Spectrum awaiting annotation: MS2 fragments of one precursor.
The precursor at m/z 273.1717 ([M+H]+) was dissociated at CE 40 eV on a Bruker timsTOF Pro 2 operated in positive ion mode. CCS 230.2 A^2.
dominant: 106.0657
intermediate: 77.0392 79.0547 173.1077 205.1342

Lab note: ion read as [M+H]+, so M = 273.1717 - 1.0073 = 272.1644 Da.
Taking C15H20N4O from the 11 candidates at 10 ppm (+2.6 ppm error, RDBE 8).
Main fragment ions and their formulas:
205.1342 C12H17N2O+, loss of C3H4N2
173.1077 C11H13N2+, loss of C4H8N2O
106.0657 C7H8N+, loss of C8H13N3O
77.0392 C6H5+, loss of C9H16N4O
Candidate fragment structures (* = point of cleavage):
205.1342 *C1CC(OC)CN1Cc1cncc(C)c1
173.1077 *C1CC(*)N(Cc2cncc(C)c2)C1
106.0657 *Cc1cncc(C)c1
Match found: C15H20N4O / COC1CC(c2ncc[nH]2)N(Cc2cncc(C)c2)C1
Chiral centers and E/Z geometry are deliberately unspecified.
